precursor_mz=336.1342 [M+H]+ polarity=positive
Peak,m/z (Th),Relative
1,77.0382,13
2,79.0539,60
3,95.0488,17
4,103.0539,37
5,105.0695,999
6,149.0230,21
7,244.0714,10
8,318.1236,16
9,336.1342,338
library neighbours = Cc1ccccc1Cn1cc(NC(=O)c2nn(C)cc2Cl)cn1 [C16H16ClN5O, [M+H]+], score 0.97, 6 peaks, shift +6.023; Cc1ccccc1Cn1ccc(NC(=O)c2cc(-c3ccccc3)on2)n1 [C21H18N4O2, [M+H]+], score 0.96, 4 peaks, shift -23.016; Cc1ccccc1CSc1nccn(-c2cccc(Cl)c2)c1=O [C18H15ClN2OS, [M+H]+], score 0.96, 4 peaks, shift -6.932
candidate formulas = C19H17N3O3 (-0.2 ppm), C11H18F5N3O3 (+0.3 ppm), C9H15F2N9O3 (+1.0 ppm), C13H22ClF4NO2 (-1.8 ppm), C16H18FN3O4 (-3.6 ppm); 26 CHNOPSFCl formulas within 5 ppm
formula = C19H17N3O3
fragments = 105.0695 C8H9+, 103.0539 C8H7+, 79.0539 C6H7+
smiles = Cc1ccccc1Cn1ccc(NC(=O)c2ccc3c(c2)OCO3)n1
instrument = Orbitrap ID-X
collision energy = stepped or merged NCE 20/30/60
